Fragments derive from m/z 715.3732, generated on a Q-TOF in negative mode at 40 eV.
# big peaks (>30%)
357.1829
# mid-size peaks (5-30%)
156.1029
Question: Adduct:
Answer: [2M-H]-
Question: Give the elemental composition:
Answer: C20H26N2O4
Question: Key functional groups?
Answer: carboxylic acid, amide, lactam, benzene ring, piperidine
Question: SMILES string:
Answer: O=C(O)CCC1CCCN(C(=O)Cc2ccc(N3CCCC3=O)cc2)C1
